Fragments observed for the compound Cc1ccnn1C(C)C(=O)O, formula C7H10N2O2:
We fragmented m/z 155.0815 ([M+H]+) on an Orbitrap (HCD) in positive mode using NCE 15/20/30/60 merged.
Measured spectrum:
109.076 (100) = C6H9N2+; 155.081 (63) = C7H11N2O2+; 83.060 (11) = C4H7N2+; 42.034 (9); 68.049 (6); 56.049 (4); 82.065 (4); 67.041 (4); 66.034 (3) = C4H4N+; 41.038 (3) = C3H5+
